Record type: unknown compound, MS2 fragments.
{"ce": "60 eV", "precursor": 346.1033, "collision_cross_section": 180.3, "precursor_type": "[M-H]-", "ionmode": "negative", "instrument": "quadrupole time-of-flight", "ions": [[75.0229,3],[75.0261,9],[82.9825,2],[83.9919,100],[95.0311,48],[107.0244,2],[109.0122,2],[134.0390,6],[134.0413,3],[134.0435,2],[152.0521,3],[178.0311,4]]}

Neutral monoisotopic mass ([M-H]-): 346.1033 + 1.0073 = 347.1106 Da
Formula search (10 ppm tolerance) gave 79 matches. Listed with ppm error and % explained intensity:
C17H18FN3O2S +0.6 ppm, 100%
C10H18FN9S2 -1.4 ppm, 100%
C14H19F2N3O3S -2.7 ppm, 100%
C12H19ClFN7S +3.0 ppm, 100%
Fragment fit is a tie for C17H18FN3O2S and C10H18FN9S2. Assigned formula C17H18FN3O2S (+0.6 ppm, RDBE 10).
Explained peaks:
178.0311 C9H5FNO2-, loss of C8H12N2S
95.0311 C6H4F-, loss of C11H13N3O2S
75.0229 C6H3-, loss of C11H14FN3O2S
The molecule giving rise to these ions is O=C(CNC(=O)c1cccc(F)c1)NC1(c2nccs2)CCCC1 (C17H18FN3O2S).
